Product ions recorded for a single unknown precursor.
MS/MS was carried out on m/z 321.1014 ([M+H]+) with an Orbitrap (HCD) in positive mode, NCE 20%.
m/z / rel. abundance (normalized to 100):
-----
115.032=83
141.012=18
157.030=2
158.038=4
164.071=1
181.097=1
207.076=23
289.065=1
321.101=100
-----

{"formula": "C14H16N4O3S", "rdbe": "9", "groups": "amide, methoxy, aniline nitrogen, benzene ring, thiazole", "smiles": "COc1cccc(C=NNC(=O)c2sc(N)nc2C)c1OC"}
